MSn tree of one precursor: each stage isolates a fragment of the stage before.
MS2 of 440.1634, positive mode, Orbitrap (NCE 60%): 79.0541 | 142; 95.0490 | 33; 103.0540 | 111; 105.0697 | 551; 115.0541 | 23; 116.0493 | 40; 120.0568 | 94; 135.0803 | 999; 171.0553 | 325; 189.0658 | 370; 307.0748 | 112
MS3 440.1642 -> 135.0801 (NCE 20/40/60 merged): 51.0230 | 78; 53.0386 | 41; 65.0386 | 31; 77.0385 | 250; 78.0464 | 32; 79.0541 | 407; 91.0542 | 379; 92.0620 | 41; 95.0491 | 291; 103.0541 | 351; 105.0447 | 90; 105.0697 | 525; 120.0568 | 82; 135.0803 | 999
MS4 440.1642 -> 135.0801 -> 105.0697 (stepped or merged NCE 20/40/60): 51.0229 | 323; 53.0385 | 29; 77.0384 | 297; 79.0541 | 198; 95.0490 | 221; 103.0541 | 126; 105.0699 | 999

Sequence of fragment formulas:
C23H26N3O4S+ -(C14H15N3O3S)-> C9H11O+ -(CH2O)-> C8H9+
Adduct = [M+H]+
Formula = C23H25N3O4S
Smiles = c1(-c2ccccc2)cc(C(=O)NCCc2ccc(OC)cc2)nn1C1CCS(=O)(=O)C1
